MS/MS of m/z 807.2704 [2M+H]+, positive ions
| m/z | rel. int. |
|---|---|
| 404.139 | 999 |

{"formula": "C21H17F4N3O", "instrument": "Bruker timsTOF Pro 2", "collision_energy": "40 eV", "ccs": "279.9"}
